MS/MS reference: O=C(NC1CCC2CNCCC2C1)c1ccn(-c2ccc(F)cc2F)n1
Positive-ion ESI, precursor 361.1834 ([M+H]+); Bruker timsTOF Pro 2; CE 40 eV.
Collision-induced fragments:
s (>30%): m/z 207.037 [C10H5F2N2O+]
m (5-30%): m/z 109.102 [C8H13+] / 138.128 [C9H16N+]
w (<5%): m/z 67.055 [C5H7+] / 225.048 [C13H6FN2O+]
CCS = 202.5
